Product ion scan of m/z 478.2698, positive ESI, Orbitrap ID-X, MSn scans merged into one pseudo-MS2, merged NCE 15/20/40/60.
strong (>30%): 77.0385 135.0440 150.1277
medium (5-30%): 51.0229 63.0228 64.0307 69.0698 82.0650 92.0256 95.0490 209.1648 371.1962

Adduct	[M+H]+
Formula	C28H35N3O4
Fragments	209.1648 C12H21N2O+, 135.0440 C8H7O2+, 92.0256 C6H4O+, 82.0650 C5H8N+, 77.0385 C6H5+
Diagnostic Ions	135.0440 = methylenedioxybenzyl or methoxybenzoyl, 77.0385 = phenyl
Smiles	COc1ccc(C(=O)N(C2CCCC2)C2(C(=O)NCc3ccccc3)CCN(C(C)=O)CC2)cc1
Name	1-ACETYL-N-BENZYL-4-(N-CYCLOPENTYL4-METHOXYBENZAMIDO)PIPERIDINE-4-CARBOXAMIDE
